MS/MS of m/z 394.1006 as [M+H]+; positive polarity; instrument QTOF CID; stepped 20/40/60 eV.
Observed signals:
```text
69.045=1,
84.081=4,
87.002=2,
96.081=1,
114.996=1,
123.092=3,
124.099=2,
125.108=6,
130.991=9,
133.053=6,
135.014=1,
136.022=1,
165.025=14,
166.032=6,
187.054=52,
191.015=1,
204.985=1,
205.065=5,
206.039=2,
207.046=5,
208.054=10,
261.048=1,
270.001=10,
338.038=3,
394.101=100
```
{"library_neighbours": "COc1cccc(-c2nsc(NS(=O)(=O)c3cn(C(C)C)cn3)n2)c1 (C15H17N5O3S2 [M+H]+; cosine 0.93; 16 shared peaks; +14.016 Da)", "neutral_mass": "393.0929", "formula": "C16H19N5O3S2", "fragments": "270.001 C9H8N3O3S2+; 208.054 C9H10N3OS+; 187.054 C7H11N2O2S+; 130.991 C3H3N2O2S+; 125.108 C7H13N2+", "smiles": "COc1cccc(-c2nsc(NS(=O)(=O)c3cn(CC(C)C)cn3)n2)c1"}
